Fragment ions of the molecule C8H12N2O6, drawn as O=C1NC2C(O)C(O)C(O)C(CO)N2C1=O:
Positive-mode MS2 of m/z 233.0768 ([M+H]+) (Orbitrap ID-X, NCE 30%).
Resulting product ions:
#m/e	RelativeIntensity	annotation
84.0442	87	C4H6NO+
98.0598	37	C5H8NO+
113.0343	43	C4H5N2O2+
126.0547	34	C6H8NO2+
144.0655	62	C6H10NO3+
162.0761	39	C6H12NO4+
197.0558	57	C8H9N2O4+
215.0666	100	C8H11N2O5+
233.0774	61	C8H13N2O6+
